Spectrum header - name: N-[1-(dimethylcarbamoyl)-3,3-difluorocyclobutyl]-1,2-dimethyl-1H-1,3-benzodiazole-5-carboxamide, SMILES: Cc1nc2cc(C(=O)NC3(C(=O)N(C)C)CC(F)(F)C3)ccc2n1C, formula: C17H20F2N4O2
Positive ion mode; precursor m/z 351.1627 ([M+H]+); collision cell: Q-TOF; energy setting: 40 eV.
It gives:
# mass/charge	rel_int	ion
173.0722	999	C7H10FN2O2+
278.1107	847	C14H14F2N3O+
146.0848	670	C6H11FN2O+
258.1047	497
172.0875	176
238.0988	154
214.0985	105
145.0769	97	C6H10FN2O+
217.0790	31
198.0671	25
216.0941	20
CCS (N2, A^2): 190.2
